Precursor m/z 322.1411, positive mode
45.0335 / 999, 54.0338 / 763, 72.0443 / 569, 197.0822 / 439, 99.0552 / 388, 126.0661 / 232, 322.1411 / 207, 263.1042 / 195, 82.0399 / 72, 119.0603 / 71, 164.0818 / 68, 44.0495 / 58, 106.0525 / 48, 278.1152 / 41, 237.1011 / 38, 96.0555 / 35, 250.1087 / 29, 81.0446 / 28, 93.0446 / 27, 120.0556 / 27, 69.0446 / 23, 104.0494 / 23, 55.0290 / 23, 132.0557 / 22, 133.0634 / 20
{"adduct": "[M+H]+", "formula": "C16H15N7O", "precursor_ion": "C16H16N7O+", "smiles": "OCCn1cc(Nc2ccc3nnc(-c4ccccc4)n3n2)cn1", "instrument": "Orbitrap ID-X", "collision_energy": "NCE 45"}
